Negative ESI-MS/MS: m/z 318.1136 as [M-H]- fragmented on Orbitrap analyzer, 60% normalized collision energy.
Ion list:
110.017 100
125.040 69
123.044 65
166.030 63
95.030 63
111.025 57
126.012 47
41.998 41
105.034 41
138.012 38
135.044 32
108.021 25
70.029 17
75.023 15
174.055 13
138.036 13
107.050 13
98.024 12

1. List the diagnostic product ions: 41.998 = cyanate
2. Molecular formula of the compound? C17H18FNO4
3. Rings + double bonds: 9
4. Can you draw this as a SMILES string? c1(F)cc(C(=O)NCC2(O)CCCc3occc32)ccc1OC
